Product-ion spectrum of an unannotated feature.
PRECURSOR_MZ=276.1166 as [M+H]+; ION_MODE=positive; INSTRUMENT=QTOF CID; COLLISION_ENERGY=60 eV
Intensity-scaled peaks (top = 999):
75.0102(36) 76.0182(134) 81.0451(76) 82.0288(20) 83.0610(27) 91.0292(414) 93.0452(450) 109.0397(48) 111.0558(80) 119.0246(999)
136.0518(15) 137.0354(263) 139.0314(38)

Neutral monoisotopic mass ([M+H]+): 276.1166 - 1.0073 = 275.1093 Da
Of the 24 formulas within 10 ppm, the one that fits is C11H15F2N3O3 (+4.3 ppm, RDBE 5).
Main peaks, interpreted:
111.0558 C5H7N2O+, loss of C6H9F2NO2
93.0452 C5H5N2+, loss of C6H11F2NO3
91.0292 C5H3N2+, loss of C6H13F2NO3
81.0451 C4H5N2+, loss of C7H11F2NO3
76.0182 C5H2N+, loss of C6H14F2N2O3
Cleaved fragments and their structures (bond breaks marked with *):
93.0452 *Nc1ccc(*)nc1
91.0292 *Nc1ccc(*)nc1
76.0182 *c1ccc(*)nc1
The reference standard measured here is 1-[6-(difluoromethoxy)pyridin-3-yl]-3-(1-hydroxy-2-methylpropan-2-yl)urea, C11H15F2N3O3, CC(C)(CO)NC(=O)Nc1ccc(OC(F)F)nc1.
